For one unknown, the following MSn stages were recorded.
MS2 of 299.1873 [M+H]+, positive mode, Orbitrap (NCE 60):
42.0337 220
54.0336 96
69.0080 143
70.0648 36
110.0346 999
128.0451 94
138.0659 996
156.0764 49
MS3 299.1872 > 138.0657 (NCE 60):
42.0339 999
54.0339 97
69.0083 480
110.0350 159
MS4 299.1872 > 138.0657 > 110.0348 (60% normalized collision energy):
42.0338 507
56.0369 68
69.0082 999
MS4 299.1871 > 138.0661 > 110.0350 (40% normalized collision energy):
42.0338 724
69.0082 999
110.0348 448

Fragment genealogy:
C17H23N4O+ -(C11H15N)-> C6H8N3O+ -(C2H4)-> C4H4N3O+
C17H23N4O+ -(C11H15N)-> C6H8N3O+ -(C2H4)-> C4H4N3O+
formula: C17H22N4O
smiles: CCn1nc(C)c(C(=O)N2CCCCCc3ccccc32)n1
